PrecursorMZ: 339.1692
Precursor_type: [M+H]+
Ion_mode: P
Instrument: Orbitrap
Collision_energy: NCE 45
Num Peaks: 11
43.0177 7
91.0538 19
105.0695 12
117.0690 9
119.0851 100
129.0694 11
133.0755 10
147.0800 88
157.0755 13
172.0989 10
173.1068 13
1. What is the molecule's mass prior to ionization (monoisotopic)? 338.1630
2. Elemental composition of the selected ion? C20H23N2O3+
3. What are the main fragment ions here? 173.1068 C11H13N2+; 157.0755 C10H9N2+; 147.0800 C10H11O+; 119.0851 C9H11+; 91.0538 C7H7+
4. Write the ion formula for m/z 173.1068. C11H13N2+
5. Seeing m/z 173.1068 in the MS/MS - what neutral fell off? C9H10O3
6. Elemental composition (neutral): C20H22N2O3
7. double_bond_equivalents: 11
8. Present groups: ester; benzene ring; imidazole
9. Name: 2-(2-methyl-1H-benzimidazol-1-yl)-1-[(3-methylphenoxy)methyl]ethyl acetate
10. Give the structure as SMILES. c1cc(C)cc(OCC(Cn2c(C)nc3ccccc32)OC(C)=O)c1
